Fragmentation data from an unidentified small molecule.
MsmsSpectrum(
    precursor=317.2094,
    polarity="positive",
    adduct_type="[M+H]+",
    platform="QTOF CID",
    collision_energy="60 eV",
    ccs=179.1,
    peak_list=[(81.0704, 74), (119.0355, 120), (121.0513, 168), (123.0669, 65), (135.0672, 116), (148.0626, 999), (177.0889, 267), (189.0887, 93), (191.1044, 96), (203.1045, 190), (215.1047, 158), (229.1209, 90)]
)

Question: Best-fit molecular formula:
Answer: C16H24N6O
Question: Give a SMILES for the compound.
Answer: Cn1ncc2c(N)nc(N3CCC(O)C(C4CCCC4)C3)nc21
